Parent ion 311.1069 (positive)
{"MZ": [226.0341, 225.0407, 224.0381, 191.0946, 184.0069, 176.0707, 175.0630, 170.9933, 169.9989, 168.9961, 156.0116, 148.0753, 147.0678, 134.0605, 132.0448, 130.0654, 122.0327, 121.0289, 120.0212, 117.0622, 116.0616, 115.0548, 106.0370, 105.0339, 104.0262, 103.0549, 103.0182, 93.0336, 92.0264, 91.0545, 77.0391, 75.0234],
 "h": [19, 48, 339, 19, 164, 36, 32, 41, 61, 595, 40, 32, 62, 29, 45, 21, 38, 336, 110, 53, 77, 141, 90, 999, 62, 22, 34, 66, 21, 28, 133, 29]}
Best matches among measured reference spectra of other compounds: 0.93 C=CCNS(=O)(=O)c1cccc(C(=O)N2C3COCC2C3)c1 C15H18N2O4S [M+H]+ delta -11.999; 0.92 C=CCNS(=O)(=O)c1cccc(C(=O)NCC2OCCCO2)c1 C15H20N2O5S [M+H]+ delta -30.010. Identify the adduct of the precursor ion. [M+H]+. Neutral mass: 310.0987. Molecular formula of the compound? C14H18N2O4S. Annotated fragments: 224.0381 C10H10NO3S+; 184.0069 C7H6NO3S+; 168.9961 C7H5O3S+; 105.0339 C7H5O+; 77.0391 C6H5+. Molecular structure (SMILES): C=CCNS(=O)(=O)c1cccc(C(=O)N2CC(OC)C2)c1. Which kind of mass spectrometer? Bruker timsTOF Pro 2. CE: 40 eV. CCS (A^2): 175.0.
